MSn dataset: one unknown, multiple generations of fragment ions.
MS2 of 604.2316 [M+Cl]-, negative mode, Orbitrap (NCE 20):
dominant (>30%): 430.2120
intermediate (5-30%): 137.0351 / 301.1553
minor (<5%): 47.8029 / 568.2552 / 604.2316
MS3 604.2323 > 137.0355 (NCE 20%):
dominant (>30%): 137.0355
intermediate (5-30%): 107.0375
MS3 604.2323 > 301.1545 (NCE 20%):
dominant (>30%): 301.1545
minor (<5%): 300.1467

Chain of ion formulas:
C32H35ClN5O5- -(C26H30ClN3O3)-> C6H5N2O2-
{"formula": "C32H35N5O5", "smiles": "O(C)c1ccc(C2(CNC(=O)C(Cc3c[nH]c4ccccc34)NC(=O)Nc3ccc([N+](=O)[O-])cc3)CCCCC2)cc1", "name": "ML-18"}
